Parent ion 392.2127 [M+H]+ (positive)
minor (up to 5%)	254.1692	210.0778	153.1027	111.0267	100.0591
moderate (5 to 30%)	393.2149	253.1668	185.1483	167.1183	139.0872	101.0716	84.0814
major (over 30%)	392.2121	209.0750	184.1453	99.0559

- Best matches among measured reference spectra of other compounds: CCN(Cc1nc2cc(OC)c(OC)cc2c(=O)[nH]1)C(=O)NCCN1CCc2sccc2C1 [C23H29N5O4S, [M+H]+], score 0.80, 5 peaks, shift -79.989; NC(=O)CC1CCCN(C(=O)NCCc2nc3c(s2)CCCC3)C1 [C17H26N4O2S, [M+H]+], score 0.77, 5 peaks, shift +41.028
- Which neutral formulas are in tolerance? C15H32ClF2N3O4 (+1.2 ppm), C19H29N5O2S (+3.1 ppm), C22H31FNO2P (-5.7 ppm), C18H33NO6S (+6.6 ppm); 60 CHNOPSFCl formulas within 10 ppm
- Elemental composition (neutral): C19H29N5O2S
- Which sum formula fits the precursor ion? C19H30N5O2S+
- Notes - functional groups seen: tertiary amine, urea, piperidine, thiophene
- What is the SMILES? C1CCN(C2CCN(C(=O)NCCN3CCc4sccc4C3)CC2)C(=O)N1
- Instrument: Bruker timsTOF Pro 2
- Energy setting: 20/40/60 eV combined
- CCS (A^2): 185.3
